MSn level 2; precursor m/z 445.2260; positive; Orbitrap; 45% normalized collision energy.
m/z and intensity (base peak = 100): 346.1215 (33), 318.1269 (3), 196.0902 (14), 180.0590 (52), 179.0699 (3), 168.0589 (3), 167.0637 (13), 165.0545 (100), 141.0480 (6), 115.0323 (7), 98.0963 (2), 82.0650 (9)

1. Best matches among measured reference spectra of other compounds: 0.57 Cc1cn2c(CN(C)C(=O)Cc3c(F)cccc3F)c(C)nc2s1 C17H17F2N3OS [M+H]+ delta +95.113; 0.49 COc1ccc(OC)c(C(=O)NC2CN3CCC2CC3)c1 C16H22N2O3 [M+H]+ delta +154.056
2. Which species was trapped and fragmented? [M+H]+
3. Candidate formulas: C26H28F4N2 (-0.3 ppm), C23H32N4O3S (-1.8 ppm), C23H35ClF2N2S (+2.2 ppm), C23H30ClFN6 (-3.9 ppm); 69 CHNOPSFCl formulas within 5 ppm
4. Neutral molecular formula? C23H32N4O3S
5. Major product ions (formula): 346.1215 C17H20N3O3S+; 196.0902 C9H14N3S+; 180.0590 C8H10N3S+; 167.0637 C8H11N2S+; 165.0545 C9H9O3+
6. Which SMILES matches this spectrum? COc1ccc(C(=O)N2CCN(c3nc(CN4CCC(C)CC4)cs3)CC2)c(OC)c1
7. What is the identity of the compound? 1-(2,4-DIMETHOXYBENZOYL)-4-{4-[(4-METHYLPIPERIDIN-1-YL)METHYL]-1,3-THIAZOL-2-YL}PIPERAZINE
